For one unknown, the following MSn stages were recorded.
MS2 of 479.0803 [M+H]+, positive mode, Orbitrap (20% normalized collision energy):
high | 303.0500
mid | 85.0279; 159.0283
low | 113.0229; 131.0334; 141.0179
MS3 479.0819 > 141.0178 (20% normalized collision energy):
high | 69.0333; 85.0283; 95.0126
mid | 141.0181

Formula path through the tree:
C21H19O13+ -(C15H14O9)-> C6H5O4+
1. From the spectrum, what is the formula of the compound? C21H18O13
2. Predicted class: Flavonoids / Flavonoid glycosides
3. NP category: Shikimates and Phenylpropanoids > Flavonoids
4. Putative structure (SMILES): O=C(O)C1OC(Oc2c(-c3ccc(O)c(O)c3)oc3cc(O)cc(O)c3c2=O)C(O)C(O)C1O
5. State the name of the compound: quercetin 3-O-glucuronide
